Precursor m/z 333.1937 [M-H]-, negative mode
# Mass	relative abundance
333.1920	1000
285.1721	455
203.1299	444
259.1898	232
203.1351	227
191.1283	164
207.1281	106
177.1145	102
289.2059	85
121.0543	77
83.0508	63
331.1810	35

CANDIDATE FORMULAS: C17H26N4O3 (+1.5 ppm), C14H27FN4O4 (-2.0 ppm), C17H34O2S2 (+2.9 ppm), C15H23FN8 (-6.0 ppm), C14H30N4O3S (-8.6 ppm); 20 CHNOPSFCl formulas within 10 ppm
FORMULA: C17H26N4O3
FRAGMENTS: 289.2059 C16H25N4O-; 285.1721 C16H21N4O-; 207.1281 C10H15N4O-; 177.1145 C9H13N4-; 121.0543 C5H5N4-; 83.0508 C5H7O-
NEUTRAL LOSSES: CO2 (carbon dioxide) to 289.2059
SMILES: O=C(O)C1CCC(Nc2cc(N3CCCC(CO)C3)ncn2)CC1
INSTRUMENT: Bruker timsTOF Pro 2
COLLISION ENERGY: 40 eV
CCS: 178.4
